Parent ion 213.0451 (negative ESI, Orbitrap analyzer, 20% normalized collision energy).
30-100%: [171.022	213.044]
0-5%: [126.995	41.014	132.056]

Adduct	[M-H]-
Formula	C7H10N4O2S
Class	Benzenoids > Benzene and substituted derivatives > Benzenesulfonamides
Smiles	NC(N)=NS(=O)(=O)c1ccc(N)cc1
Name	sulfaguanidine
